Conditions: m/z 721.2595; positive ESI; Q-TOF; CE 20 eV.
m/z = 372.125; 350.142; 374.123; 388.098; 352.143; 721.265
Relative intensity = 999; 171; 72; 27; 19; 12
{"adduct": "[2M+Na]+", "formula": "C18H23NO4S", "fragments": "372.125 C18H23NNaO4S+"}
